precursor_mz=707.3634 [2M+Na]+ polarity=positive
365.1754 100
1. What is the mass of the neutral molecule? 342.1856
2. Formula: C19H23FN4O
3. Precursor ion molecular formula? C38H46F2N8NaO2+
4. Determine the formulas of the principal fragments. 365.1754 C19H23FN4NaO+
5. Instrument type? Bruker timsTOF Pro 2
6. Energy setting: 20/40/60 eV combined
7. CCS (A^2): 268.7
